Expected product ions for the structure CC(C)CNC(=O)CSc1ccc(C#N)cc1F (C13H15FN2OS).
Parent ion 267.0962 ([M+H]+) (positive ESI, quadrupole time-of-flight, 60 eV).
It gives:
<peaks>
[72.045,22]
[75.023,20]
[76.018,8]
[95.029,77]
[100.018,5]
[102.034,43]
[102.045,6]
[107.030,25]
[109.032,8]
[120.024,10]
[122.040,100]
[125.995,10]
[130.040,9]
[134.040,81]
[137.051,5]
[139.002,77]
[146.006,21]
[146.013,5]
[163.996,14]
[166.013,42]
</peaks>
